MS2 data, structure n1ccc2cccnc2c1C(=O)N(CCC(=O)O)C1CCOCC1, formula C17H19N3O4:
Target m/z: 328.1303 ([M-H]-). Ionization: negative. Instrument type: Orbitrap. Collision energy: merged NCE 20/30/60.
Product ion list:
m/z          abundance    annotation
128.0719     3            C6H10NO2-
129.0460     60           C8H5N2-
143.0614     49
147.0566     2
157.0769     34
171.0556     2            C10H7N2O-
173.0365     3
201.0661     4
256.1092     100          C14H14N3O2-
284.1402     23           C16H18N3O2-
328.1297     32           C17H18N3O4-
